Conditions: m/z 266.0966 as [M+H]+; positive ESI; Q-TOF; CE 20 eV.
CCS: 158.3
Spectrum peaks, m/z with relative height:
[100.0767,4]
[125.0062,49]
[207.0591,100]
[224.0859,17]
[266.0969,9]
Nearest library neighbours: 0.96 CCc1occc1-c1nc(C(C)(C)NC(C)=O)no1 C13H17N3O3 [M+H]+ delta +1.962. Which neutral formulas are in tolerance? C6H14F3N3O5 (+2.9 ppm), C12H15N3O2S (+3.1 ppm), C9H19N3O2S2 (-9.6 ppm); 24 CHNOPSFCl formulas within 10 ppm. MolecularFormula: C12H15N3O2S. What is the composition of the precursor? C12H16N3O2S+. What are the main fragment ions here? 224.0859 C10H14N3OS+; 207.0591 C10H11N2OS+; 100.0767 C5H10NO+. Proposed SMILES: CC(=O)NC(C)(C)c1noc(-c2ccc(C)s2)n1.
